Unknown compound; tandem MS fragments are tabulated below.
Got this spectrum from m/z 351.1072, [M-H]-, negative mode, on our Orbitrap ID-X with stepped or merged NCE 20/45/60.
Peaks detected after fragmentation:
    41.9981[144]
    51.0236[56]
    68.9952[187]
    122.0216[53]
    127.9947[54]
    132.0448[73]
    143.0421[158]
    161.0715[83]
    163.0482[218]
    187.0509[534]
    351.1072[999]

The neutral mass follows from [M-H]- as 351.1072 + 1.0073 = 352.1145 Da.
Candidates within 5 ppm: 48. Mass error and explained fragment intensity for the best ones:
C16H15F3N4O2 -0.7 ppm, 100%
C11H16ClF3N8 +1.8 ppm, 83%
C17H19F2N2O2P -2.1 ppm, 85%
C13H16N6O6 +3.8 ppm, 85%
Discriminating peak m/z 68.9952: C16H15F3N4O2 explains as CF3-; C13H16N6O6 has no candidate.
Fragment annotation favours C16H15F3N4O2, with a -0.7 ppm error and RDBE of 10.
Interpretation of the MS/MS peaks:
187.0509 C10H7N2O2-, loss of C6H7F3N2
163.0482 C6H6F3N2-, loss of C10H8N2O2
143.0421 C6H5F2N2-, loss of C10H9FN2O2
68.9952 CF3-, loss of C15H14N4O2
41.9981 CNO-, loss of C15H14F3N3O; cyanate
Structural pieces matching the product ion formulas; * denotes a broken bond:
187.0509 *C(=O)Nc1ccc2c(c1)C(=O)NCC2
163.0482 *c1cn(CC(F)(F)F)nc1C
68.9952 *C(F)(F)F
Correct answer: Cc1nn(CC(F)(F)F)cc1C(=O)Nc1ccc2c(c1)C(=O)NCC2 with formula C16H15F3N4O2
